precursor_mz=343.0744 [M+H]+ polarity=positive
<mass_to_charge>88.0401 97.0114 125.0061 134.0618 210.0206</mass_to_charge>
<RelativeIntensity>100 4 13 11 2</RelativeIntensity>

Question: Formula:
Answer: C12H14F4N2O3S
Question: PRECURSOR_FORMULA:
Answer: C12H15F4N2O3S+
Question: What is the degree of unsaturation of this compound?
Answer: 5
Question: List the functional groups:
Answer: carbamate; benzene ring; trifluoromethyl
Question: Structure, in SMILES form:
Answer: O=C(NCCN=S(=O)(c1ccccc1)C(F)(F)F)OCCF
Question: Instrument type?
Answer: Bruker timsTOF Pro 2
Question: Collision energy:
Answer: 40 eV
Question: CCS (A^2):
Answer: 162.4
